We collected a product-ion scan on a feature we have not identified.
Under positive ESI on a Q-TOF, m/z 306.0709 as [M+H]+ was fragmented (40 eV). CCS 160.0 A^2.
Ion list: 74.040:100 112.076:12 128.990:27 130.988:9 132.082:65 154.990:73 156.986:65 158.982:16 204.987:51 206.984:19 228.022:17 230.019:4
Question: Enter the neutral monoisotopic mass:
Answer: 305.0630
Question: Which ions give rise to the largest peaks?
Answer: 228.022 C10H8ClFNO2+, 204.987 C8H4ClF2O2+, 154.990 C7H4ClO2+, 128.990 C6H3ClF+, 112.076 C6H10NO+
Question: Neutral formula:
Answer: C13H14ClF2NO3
Question: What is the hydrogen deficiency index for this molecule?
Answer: 6
Question: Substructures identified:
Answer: amide, benzene ring, morpholine, aryl chloride
Question: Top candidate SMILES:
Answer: CC1COCCN1C(=O)c1cc(Cl)ccc1OC(F)F
